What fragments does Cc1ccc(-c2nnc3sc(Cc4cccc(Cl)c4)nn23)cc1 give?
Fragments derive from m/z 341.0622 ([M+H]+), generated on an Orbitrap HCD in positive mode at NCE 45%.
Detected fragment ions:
**strong (30-100%)** 125.015
**medium (5-30%)** 118.065	134.018	168.987	341.062
**weak (0-5%)** 151.019
